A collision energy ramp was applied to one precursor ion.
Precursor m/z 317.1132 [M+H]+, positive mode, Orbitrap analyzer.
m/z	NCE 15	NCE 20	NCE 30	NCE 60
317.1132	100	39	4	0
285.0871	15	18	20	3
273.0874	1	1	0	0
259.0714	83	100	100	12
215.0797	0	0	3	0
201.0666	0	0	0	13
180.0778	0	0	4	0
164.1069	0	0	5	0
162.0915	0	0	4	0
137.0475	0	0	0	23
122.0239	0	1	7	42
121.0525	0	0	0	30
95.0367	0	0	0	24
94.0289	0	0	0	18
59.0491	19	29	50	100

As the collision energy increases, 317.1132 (C16H17N2O5+) gives way to 59.0491 (C3H7O+) as the dominant ion.
FRAGMENTS	285.0871 C15H13N2O4+, 259.0714 C13H11N2O4+, 201.0666 C11H9N2O2+, 137.0475 C7H7NO2+, 122.0239 C6H4NO2+, 121.0525 C7H7NO+, 95.0367 C5H5NO+, 94.0289 C5H4NO+
FORMULA	C16H16N2O5
SMILES	COCCOc1cc(C(=O)Nc2ccc3c(c2)OCO3)ccn1
